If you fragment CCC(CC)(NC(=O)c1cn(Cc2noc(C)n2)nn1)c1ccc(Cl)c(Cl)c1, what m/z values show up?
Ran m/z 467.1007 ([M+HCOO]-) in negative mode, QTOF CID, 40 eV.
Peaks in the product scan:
m/z 83.025:22|94.041:9|136.051:3|164.080:2|260.046:3|296.023:2|325.063:100|326.073:5|351.078:2.
Ion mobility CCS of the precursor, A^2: 211.1
